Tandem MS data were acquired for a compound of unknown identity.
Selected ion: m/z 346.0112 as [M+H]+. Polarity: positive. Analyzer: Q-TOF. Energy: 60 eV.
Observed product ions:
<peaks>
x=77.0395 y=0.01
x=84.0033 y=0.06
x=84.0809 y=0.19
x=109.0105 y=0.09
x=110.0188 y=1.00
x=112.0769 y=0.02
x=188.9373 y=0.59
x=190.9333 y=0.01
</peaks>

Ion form [M+H]+; neutral M computed as 346.0112 - 1.0073 = 345.0039.
Allowing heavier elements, C13H16BrNO3S fits at +1.4 ppm (RDBE 6).
Product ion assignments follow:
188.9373 C6H6BrS+, loss of C7H11NO3
110.0188 C6H6S+, loss of C7H11BrNO3
109.0105 C6H5S+, loss of C7H12BrNO3
84.0809 C5H10N+, loss of C8H7BrO3S; tetrahydropyridinium (piperidine type)
84.0033 C4H4S+, loss of C9H13BrNO3
Taken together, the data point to CC(C(=O)N1CCCC(C(=O)O)C1)c1ccc(Br)s1 (C13H16BrNO3S).
Note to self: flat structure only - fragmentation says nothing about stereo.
